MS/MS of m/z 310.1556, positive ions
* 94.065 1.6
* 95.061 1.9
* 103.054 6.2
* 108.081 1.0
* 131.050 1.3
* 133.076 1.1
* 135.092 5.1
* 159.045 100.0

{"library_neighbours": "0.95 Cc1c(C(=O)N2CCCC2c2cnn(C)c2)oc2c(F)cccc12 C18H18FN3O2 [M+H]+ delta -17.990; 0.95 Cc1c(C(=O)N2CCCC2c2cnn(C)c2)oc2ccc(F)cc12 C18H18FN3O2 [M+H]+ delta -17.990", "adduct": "[M+H]+", "neutral_mass": "309.1477", "candidate_formulas": "C18H19N3O2 (+1.9 ppm), C15H23ClF3N (+3.9 ppm), C8H20FN9OS (-4.0 ppm), C15H23N3O2S (-9.0 ppm); 27 CHNOPSFCl formulas within 10 ppm", "formula": "C18H19N3O2", "precursor_ion": "C18H20N3O2+", "smiles": "Cc1c(C(=O)N2CCCC2c2cnn(C)c2)oc2ccccc12", "instrument": "Bruker timsTOF Pro 2", "collision_energy": "40 eV", "ccs": "250.4"}
